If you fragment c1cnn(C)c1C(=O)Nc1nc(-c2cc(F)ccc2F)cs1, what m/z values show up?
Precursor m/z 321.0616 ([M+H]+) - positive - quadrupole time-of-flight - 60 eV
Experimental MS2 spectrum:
83.0614 ... 0.03
107.0301 ... 0.02
109.0404 ... 1.00
127.0363 ... 0.26
138.0285 ... 0.02
139.0022 ... 0.03
147.0360 ... 0.04
151.0016 ... 0.03
152.0307 ... 0.03
163.9977 ... 0.05
168.0262 ... 0.04
170.0005 ... 0.10
184.0034 ... 0.04
191.0081 ... 0.19
211.9985 ... 0.04
239.0097 ... 0.12
